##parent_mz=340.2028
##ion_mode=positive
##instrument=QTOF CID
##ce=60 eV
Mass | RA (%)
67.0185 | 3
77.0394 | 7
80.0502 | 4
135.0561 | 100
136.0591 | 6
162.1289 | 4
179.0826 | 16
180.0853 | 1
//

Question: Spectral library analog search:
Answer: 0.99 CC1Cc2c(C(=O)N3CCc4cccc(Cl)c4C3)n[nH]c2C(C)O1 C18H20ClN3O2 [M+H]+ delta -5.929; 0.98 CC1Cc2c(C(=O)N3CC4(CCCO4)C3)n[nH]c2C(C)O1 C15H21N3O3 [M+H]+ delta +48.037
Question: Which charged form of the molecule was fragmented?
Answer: [M+H]+
Question: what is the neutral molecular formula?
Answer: C20H25N3O2
Question: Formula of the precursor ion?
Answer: C20H26N3O2+
Question: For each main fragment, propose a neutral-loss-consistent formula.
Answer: 179.0826 C9H11N2O2+, 162.1289 C11H16N+, 135.0561 C7H7N2O+, 80.0502 C5H6N+, 77.0394 C6H5+, 67.0185 C4H3O+
Question: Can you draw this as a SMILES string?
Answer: CC1Cc2c(C(=O)N3CCC(c4ccccc4)CC3)n[nH]c2C(C)O1
